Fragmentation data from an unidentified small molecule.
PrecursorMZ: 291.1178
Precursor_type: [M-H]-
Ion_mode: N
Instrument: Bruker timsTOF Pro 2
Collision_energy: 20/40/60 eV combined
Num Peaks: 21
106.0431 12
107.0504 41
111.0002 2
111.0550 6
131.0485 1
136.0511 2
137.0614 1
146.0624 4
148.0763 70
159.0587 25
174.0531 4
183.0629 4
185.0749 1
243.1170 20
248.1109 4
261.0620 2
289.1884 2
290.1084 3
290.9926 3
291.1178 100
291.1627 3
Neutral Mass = 292.1245
Precursor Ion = C15H19N2O2S-
Fragments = 248.1109 C14H18NOS-; 159.0587 C6H11N2OS-; 148.0763 C9H10NO-; 146.0624 C9H8NO-; 111.0550 C5H7N2O-; 107.0504 C7H7O-; 106.0431 C7H6O-
Neutral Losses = CHNO (isocyanic acid) to 248.1109
Formula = C15H20N2O2S
Rdbe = 7
Groups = urea; thioether; benzene ring
Smiles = CSC1(CNC(=O)NC2COc3ccccc3C2)CC1
Name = 1-(3,4-dihydro-2H-1-benzopyran-3-yl)-3-{[1-(methylsulfanyl)cyclopropyl]methyl}urea
